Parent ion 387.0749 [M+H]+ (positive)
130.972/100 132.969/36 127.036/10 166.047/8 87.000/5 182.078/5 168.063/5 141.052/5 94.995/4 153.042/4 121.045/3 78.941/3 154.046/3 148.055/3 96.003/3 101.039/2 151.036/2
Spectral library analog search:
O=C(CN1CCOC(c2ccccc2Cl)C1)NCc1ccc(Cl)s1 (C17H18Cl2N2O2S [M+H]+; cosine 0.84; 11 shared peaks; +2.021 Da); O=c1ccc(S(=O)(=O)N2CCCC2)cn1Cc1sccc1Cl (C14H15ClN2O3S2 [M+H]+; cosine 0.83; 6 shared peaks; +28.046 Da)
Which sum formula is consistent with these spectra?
C17H17ClF2N2O2S
Groups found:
amide; tertiary amine; benzene ring; morpholine; thiophene; aryl fluoride; aryl chloride
Proposed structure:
O=C(CN1CCOC(c2ccc(F)cc2F)C1)NCc1ccc(Cl)s1
Instrument:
Bruker timsTOF Pro 2
Collision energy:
60 eV
CCS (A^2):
192.4
